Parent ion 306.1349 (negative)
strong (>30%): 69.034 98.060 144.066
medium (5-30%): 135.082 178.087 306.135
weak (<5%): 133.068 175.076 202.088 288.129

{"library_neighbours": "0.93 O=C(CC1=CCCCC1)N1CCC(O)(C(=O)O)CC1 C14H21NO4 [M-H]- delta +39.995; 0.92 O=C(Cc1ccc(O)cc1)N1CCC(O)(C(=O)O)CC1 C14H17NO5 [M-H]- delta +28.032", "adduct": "[M-H]-", "candidate_formulas": "C16H21NO5 (+0.7 ppm), C11H22ClF4N3 (-5.4 ppm), C14H20F3NO3 (+8.6 ppm), C12H22F5NS (+9.3 ppm); 24 CHNOPSFCl formulas within 10 ppm", "formula": "C16H21NO5", "groups": "carboxylic acid, amide, alcohol, methoxy, benzene ring, piperidine", "smiles": "COc1cccc(C(C)C(=O)N2CCC(O)(C(=O)O)CC2)c1", "name": "4-hydroxy-1-[2-(3-methoxyphenyl)propanoyl]piperidine-4-carboxylic acid", "instrument": "Bruker timsTOF Pro 2", "collision_energy": "40 eV", "ccs": "173.2"}
